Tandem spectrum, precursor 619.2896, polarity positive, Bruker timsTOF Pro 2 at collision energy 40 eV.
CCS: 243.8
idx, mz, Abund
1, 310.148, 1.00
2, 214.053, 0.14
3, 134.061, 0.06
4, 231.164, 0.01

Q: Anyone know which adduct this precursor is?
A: [2M+H]+
Q: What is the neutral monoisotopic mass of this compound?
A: 309.1399
Q: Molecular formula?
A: C16H23NO3S
Q: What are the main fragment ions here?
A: 310.148 C16H24NO3S+; 214.053 C9H12NO3S+; 134.061 C8H8NO+
Q: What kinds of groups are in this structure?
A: amide; sulfone; benzene ring
Q: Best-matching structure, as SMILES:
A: c1cc(C(=O)NC2CCCCCC2)ccc1CS(C)(=O)=O
Q: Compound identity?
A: N-cycloheptyl-4-(methanesulfonylmethyl)benzamide
